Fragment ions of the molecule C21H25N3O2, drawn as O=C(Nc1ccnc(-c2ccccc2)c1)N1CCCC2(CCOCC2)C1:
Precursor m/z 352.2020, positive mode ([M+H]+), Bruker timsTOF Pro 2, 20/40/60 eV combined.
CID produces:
352.2027 36
197.0718 100
172.0764 3
156.1389 6
119.0248 4
CCS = 191.9
